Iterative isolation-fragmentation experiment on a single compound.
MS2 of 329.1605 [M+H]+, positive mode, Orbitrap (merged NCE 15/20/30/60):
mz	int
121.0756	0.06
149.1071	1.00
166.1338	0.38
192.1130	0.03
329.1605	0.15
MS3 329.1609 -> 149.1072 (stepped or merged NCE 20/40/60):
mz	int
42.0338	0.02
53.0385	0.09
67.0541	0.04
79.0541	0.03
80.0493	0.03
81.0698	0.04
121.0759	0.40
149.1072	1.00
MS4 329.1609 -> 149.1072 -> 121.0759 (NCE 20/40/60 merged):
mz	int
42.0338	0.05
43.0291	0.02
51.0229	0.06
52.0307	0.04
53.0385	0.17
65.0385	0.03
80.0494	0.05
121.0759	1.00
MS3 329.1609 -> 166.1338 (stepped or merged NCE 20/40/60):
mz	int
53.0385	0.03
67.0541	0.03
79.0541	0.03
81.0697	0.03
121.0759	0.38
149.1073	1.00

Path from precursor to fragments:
C17H21N4O3+ -(C8H8N2O3)-> C9H13N2+ -(C2H4)-> C7H9N2+
C17H21N4O3+ -(C8H5NO3)-> C9H16N3+
- Formula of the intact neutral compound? C17H20N4O3
- Structure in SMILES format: Cn1nc(CNC(=O)Nc2ccc3c(c2)OCO3)c2c1CCCC2
